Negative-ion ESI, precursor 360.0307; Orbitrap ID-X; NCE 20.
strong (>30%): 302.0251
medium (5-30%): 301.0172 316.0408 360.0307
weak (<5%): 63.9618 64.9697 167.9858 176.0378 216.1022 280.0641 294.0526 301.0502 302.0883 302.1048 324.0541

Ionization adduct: [M-H]-. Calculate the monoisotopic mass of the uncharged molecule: 361.0387. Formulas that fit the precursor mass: C15H17ClFNO2S2 (+1.8 ppm), C14H16ClNO6S (-2.0 ppm), C10H12ClF4N5OS (-2.1 ppm), C12H10ClF2N5O4 (-2.7 ppm); 68 CHNOPSFCl formulas within 5 ppm. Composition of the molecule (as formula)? C14H16ClNO6S. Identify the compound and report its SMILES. O=C(O)COc1ccc(NC(=O)CC2CCS(=O)(=O)C2)cc1Cl.
